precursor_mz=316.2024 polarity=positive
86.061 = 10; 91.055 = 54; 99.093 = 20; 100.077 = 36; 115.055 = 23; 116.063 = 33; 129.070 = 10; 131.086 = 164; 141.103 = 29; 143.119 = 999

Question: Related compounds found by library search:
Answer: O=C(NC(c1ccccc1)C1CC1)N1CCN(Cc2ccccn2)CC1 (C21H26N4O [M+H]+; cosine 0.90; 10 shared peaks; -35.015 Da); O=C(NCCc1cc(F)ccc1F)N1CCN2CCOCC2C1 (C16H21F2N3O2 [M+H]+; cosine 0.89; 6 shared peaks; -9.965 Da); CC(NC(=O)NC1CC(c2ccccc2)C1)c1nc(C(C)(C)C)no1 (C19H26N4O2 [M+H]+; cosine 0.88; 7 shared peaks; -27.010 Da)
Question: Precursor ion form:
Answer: [M+H]+
Question: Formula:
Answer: C18H25N3O2
Question: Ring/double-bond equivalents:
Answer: 8
Question: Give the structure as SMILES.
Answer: O=C(NCc1ccc(C2CC2)cc1)N1CCN2CCOCC2C1
Question: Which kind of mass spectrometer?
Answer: Bruker timsTOF Pro 2
Question: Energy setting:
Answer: 20/40/60 eV combined
Question: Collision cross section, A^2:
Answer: 175.1
